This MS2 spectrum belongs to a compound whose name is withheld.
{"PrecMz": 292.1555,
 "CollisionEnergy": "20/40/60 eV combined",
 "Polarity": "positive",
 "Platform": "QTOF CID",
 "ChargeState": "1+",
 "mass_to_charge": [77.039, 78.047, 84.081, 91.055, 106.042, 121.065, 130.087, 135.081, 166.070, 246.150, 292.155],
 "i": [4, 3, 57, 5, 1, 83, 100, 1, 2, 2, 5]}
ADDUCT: [M+H]+
FORMULA: C16H21NO4
SMILES: COc1ccc(CCC(=O)N2CCCCC2C(=O)O)cc1
